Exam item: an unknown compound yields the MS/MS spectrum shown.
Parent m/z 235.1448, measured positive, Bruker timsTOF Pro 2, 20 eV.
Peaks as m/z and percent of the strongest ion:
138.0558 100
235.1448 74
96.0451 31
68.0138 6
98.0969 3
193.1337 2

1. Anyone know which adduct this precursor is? [M+H-H2O]+
2. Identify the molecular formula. C13H20N2O3
3. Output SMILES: CCc1noc(C)c1C(=O)N(C)CC1(CO)CC1
